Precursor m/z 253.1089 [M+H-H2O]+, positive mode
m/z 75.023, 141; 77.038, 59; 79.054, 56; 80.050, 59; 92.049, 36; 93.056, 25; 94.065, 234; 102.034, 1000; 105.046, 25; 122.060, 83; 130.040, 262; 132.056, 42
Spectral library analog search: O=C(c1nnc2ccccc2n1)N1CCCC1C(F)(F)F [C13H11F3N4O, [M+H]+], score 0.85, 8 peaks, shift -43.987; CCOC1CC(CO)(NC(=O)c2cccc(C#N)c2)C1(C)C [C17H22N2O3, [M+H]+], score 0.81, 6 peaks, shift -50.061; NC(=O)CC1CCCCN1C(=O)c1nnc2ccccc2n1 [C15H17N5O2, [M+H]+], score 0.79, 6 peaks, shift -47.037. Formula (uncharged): C14H14N4O2. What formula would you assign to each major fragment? 130.040 C7H4N3+; 122.060 C7H8NO+; 102.034 C7H4N+; 94.065 C6H8N+; 75.023 C6H3+. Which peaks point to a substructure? 77.038 = phenyl. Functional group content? amide; alcohol; benzene ring; pyrrolidine. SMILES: O=C(c1nnc2ccccc2n1)N1CC(O)C2(CC2)C1. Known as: 5-(1,2,4-benzotriazine-3-carbonyl)-5-azaspiro[2.4]heptan-7-ol. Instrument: Bruker timsTOF Pro 2. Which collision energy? 40 eV. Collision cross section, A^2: 152.7.
